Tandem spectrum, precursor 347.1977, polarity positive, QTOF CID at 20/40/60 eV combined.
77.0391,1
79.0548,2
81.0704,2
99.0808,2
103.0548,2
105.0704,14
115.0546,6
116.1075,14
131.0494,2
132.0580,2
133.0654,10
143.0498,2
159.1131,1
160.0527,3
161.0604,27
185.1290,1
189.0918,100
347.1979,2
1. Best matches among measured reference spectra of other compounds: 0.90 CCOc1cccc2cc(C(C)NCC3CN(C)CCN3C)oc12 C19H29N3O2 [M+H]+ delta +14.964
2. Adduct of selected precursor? [M+H]+
3. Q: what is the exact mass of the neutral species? 346.1893
4. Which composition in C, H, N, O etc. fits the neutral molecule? C19H26N2O4
5. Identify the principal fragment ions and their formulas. 189.0918 C12H13O2+, 161.0604 C10H9O2+, 133.0654 C9H9O+, 116.1075 C6H14NO+, 105.0704 C8H9+
6. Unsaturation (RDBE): 8
7. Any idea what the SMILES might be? CCOc1cccc2cc(C(C)NC(=O)NC3CCOC(C)C3)oc12
